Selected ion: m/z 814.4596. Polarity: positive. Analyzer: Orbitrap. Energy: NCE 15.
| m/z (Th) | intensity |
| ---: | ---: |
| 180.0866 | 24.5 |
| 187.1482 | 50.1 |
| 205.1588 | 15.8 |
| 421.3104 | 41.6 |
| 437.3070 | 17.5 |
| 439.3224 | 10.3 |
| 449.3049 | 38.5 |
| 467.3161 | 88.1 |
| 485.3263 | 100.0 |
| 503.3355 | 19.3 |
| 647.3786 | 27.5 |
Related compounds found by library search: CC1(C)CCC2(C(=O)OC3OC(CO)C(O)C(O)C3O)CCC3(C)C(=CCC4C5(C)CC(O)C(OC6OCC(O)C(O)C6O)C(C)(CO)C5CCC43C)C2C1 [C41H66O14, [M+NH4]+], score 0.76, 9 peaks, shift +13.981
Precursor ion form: [M+NH4]+
Determine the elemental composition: C41H64O15
Note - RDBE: 10
Compound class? Terpene glycosides
What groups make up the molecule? ester; aldehyde; alcohol; glycoside
Q: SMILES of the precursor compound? CC1(C=O)CCC2(C(=O)OC3OC(CO)C(O)C(O)C3O)CCC3(C)C(=CCC4C5(C)CC(O)C(OC6OCC(O)C(O)C6O)C(C)(CO)C5CCC43C)C2C1
